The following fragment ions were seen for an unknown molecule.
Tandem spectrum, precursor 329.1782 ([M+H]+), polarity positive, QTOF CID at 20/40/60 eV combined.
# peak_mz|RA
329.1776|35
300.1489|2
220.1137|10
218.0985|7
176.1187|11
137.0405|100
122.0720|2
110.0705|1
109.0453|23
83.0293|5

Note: [M+H]+ assumed; M = 329.1782 - 1.0073 = 328.1709 Da.
For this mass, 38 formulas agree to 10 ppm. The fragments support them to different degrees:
C15H22F2N4O2 -0.5 ppm, 100%
C16H26FN2O2P -2.0 ppm, 93%
C18H21FN4O +3.0 ppm, 100%
C17H25FO5 +7.1 ppm, 87%
C15H25FN4OS -7.3 ppm, 94%
Tied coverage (C18H21FN4O / C15H22F2N4O2). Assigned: C18H21FN4O | +3.0 ppm | RDBE 10
Here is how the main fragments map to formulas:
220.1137 C13H15FNO+, loss of C5H7N3
218.0985 C13H13FNO+, loss of C5H9N3
176.1187 C10H14N3+, loss of C8H8FNO
137.0405 C8H6FO+, loss of C10H16N4
109.0453 C7H6F+, loss of C11H16N4O; fluorobenzyl
Each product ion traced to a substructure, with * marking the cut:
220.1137 *C1CCN(C(=O)c2cccc(C)c2F)CC1
218.0985 *C1CCN(C(=O)c2cccc(C)c2F)CC1
176.1187 *CCC(CC*)n1ncc2c1CNC2
137.0405 *C(=O)c1cccc(C)c1F
The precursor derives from 1-(2-fluoro-3-methylbenzoyl)-4-{1H,4H,5H,6H-pyrrolo[3,4-c]pyrazol-1-yl}piperidine (C18H21FN4O), SMILES n1(C2CCN(C(=O)c3cccc(C)c3F)CC2)ncc2c1CNC2.
